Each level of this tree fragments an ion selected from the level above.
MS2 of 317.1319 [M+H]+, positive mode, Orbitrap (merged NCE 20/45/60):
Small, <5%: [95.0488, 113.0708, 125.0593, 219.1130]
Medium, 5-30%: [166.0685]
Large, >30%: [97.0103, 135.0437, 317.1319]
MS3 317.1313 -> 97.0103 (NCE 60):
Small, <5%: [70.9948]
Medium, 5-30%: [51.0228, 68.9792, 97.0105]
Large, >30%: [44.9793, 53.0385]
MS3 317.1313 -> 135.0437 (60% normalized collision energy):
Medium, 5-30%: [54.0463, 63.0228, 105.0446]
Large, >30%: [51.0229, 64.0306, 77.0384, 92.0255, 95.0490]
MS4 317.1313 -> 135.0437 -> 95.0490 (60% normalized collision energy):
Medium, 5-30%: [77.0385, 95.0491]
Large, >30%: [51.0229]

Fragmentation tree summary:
C17H21N2O2S+ -(C12H16N2O2)-> C5H5S+
C17H21N2O2S+ -(C9H14N2S)-> C8H7O2+ -(C2O)-> C6H7O+
Question: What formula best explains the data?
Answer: C17H20N2O2S
Question: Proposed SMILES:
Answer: s1ccc(CN2CCC(NC(=O)c3ccc(OC)cc3)C2)c1
